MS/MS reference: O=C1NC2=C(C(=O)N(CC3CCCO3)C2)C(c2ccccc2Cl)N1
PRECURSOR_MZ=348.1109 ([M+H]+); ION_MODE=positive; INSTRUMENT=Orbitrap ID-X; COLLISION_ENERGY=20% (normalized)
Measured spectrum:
m/z 85.065 / 3 = C5H9O+, 152.045 / 5 = C6H6N3O2+, 236.103 / 4 = C11H14N3O3+, 264.054 / 18 = C12H11ClN3O2+, 276.054 / 3 = C13H11ClN3O2+, 348.111 / 100 = C17H19ClN3O3+
